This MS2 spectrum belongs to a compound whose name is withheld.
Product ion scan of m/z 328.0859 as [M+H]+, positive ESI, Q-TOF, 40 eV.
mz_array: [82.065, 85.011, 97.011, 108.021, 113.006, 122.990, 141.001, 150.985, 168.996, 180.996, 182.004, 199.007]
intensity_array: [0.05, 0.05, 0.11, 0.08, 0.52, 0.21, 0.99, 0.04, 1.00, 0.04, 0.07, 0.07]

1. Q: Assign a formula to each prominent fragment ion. 199.007 C8H7O4S+, 180.996 C8H5O3S+, 168.996 C7H5O3S+, 150.985 C7H3O2S+, 141.001 C6H5O2S+, 122.990 C6H3OS+, 108.021 C6H4O2+, 82.065 C5H8N+
2. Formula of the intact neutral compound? C14H17NO6S
3. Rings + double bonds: 7
4. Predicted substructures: carboxylic acid, methoxy, sulfonamide, benzene ring
5. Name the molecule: 4-[cyclopropyl(oxetan-3-yl)sulfamoyl]-3-methoxybenzoic acid
6. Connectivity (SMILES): COc1cc(C(=O)O)ccc1S(=O)(=O)N(C1CC1)C1COC1
